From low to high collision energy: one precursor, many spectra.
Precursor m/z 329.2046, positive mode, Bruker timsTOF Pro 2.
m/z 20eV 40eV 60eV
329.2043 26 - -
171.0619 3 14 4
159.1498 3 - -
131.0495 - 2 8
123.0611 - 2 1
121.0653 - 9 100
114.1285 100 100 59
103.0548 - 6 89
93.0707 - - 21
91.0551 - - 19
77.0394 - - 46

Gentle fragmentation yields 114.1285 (C7H16N+) as the main ion, while stronger fragmentation makes 121.0653 (C8H9O+) the main ion.
Which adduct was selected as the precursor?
[M+H]+
Label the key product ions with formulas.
171.0619 C9H9F2O+, 121.0653 C8H9O+, 114.1285 C7H16N+, 103.0548 C8H7+
Which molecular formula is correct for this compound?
C17H26F2N2O2
Please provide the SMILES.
CNC(CC(C)(C)C)C(=O)NC(C)c1cccc(OC(F)F)c1
